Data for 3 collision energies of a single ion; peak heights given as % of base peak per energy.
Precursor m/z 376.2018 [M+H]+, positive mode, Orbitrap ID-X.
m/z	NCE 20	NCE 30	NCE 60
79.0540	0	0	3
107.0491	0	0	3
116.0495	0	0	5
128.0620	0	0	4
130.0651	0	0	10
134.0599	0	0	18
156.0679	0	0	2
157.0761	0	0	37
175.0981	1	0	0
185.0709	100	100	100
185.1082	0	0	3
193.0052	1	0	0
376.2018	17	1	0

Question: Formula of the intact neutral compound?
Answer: C23H25N3O2
Question: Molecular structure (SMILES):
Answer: Cc1ccn(-c2ccc(C(=O)N3CCC(COc4ccccc4)CC3)cc2)n1
